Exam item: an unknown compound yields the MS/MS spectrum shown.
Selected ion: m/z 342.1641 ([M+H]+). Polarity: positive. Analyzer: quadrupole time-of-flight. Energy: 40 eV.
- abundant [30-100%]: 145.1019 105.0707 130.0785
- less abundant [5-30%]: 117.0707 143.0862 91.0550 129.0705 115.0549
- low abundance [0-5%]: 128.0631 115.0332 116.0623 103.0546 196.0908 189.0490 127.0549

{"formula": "C19H23N3OS", "smiles": "CCc1nnsc1C(=O)N(C1CC1)C1CC(c2ccccc2C)C1", "name": "N-cyclopropyl-4-ethyl-N-[3-(2-methylphenyl)cyclobutyl]-1,2,3-thiadiazole-5-carboxamide"}
